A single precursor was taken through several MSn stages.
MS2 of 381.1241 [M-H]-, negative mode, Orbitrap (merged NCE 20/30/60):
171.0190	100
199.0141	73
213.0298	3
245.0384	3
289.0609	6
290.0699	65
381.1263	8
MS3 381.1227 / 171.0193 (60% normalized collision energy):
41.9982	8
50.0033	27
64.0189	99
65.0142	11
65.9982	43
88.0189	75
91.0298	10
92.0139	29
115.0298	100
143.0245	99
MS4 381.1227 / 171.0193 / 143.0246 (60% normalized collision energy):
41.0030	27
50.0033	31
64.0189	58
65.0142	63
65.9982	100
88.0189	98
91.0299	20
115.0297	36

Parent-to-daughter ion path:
C24H17N2O3-, minus C15H14O gives C9H3N2O2-, minus CO gives C8H3N2O-
{"formula": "C24H18N2O3", "smiles": "N#Cc1c[nH]c2cc(OCc3ccccc3)c(OCc3ccccc3)cc2c1=O"}
